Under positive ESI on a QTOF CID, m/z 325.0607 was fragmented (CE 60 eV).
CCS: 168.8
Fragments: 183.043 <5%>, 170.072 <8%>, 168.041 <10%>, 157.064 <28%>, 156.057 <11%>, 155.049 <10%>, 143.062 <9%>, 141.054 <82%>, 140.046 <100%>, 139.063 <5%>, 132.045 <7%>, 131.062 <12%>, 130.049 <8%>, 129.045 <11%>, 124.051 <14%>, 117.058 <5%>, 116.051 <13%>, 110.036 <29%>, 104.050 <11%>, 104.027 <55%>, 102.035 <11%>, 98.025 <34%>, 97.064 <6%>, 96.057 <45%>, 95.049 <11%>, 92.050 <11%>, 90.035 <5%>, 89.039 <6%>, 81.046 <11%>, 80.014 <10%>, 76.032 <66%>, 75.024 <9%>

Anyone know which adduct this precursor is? [M+H]+
State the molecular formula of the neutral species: C12H12N4O5S
Structure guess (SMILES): Cn1nc(NS(=O)(=O)c2cccc(C(N)=O)c2)cc1C(=O)O
Which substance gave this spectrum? 3-(3-carbamoylbenzenesulfonamido)-1-methyl-1H-pyrazole-5-carboxylic acid
